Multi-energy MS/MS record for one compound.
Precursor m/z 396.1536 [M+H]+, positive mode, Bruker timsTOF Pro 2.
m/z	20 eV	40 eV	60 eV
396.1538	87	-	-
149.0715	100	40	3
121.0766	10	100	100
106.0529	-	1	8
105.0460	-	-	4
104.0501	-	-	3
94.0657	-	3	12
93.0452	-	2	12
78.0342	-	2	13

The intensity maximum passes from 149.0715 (C8H9N2O+) at low energy to 121.0766 (C7H9N2+) at high energy.
formula: C19H20F3N3O3
smiles: CN(C)c1cccnc1C(=O)N1CCOC(c2cccc(OC(F)(F)F)c2)C1
